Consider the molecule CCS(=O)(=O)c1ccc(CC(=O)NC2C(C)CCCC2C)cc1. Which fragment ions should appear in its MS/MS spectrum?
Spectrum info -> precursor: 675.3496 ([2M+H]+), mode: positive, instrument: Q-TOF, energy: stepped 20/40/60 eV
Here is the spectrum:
Major (over 30%) | 338.179 [C18H28NO3S+], 228.069 [C10H14NO3S+]
Minor (up to 5%) | 211.043 [C10H11O3S+], 183.048 [C9H11O2S+], 136.076 [C8H10NO+], 111.118 [C8H15+], 69.070 [C5H9+]
